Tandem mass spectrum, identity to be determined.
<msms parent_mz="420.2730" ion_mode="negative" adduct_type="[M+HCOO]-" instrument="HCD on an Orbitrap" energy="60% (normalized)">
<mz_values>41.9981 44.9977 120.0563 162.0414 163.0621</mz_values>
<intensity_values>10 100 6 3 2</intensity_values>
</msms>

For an [M+HCOO]- ion, the uncharged species has mass 420.2730 - 44.9982 = 375.2748 Da.
Filtering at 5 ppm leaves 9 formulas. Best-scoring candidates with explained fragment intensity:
C21H36F3NO -0.3 ppm, 93%
C19H33N7O +0.4 ppm, 100%
C19H41N3S2 +1.6 ppm, 95%
C24H35F2N +2.8 ppm, 91%
C18H37N3O5 +3.9 ppm, 93%
C19H33N7O is favoured by the fragmentation data (+0.4 ppm; RDBE 7).
Peak-by-peak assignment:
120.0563 C6H6N3-, loss of C14H28N4O3
41.9981 CNO-, loss of C19H34N6O2; cyanate
The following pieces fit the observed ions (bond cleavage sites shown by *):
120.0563 *C1CCc2ncnn2C1
The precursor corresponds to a C19H33N7O species with structure CC(C)N1CCN(C2CCN(C(=O)NC3CCc4ncnn4C3)CC2)CC1.
